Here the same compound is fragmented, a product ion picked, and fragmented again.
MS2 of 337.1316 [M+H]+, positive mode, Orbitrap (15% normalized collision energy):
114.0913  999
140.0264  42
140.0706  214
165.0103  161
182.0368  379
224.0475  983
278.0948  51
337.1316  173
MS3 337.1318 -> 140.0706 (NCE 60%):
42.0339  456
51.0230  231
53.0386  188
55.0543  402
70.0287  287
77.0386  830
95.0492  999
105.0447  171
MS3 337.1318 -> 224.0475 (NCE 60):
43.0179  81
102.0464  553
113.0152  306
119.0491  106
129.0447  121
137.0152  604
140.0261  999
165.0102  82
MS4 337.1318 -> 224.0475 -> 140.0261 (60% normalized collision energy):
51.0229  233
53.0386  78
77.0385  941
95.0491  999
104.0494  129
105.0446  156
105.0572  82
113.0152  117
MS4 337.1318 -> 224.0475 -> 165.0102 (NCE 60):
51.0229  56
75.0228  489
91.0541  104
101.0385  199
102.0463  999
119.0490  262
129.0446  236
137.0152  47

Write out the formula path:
C17H22ClN2O3+ -(C10H12ClNO)-> C7H10NO2+
C17H22ClN2O3+ -(C6H11NO)-> C11H11ClNO2+ -(C4H4O2)-> C7H7ClN+
C17H22ClN2O3+ -(C6H11NO)-> C11H11ClNO2+ -(C2H5NO)-> C9H6ClO+
{"formula": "C17H21ClN2O3", "smiles": "CC(=O)NC(CC(=O)N1CCOCC12CC2)c1ccc(Cl)cc1"}
